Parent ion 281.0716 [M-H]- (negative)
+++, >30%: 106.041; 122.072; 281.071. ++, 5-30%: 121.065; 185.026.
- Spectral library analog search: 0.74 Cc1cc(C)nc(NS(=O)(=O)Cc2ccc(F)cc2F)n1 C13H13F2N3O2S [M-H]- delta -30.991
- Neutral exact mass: 282.0787
- Which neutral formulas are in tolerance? C11H14N4O3S (+0.8 ppm), C19H10N2O (-1.5 ppm), C9H16FN2O5P (+2.8 ppm), C9H19N2O4PS (-5.1 ppm), C10H17Cl2FN4 (-9.1 ppm); 37 CHNOPSFCl formulas within 10 ppm
- MolecularFormula: C11H14N4O3S
- Proposed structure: Cc1cc(C)nc(NS(=O)(=O)c2c(C)noc2C)n1
- Which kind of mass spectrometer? Bruker timsTOF Pro 2
- Which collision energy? stepped 20/40/60 eV
- CCS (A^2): 159.7
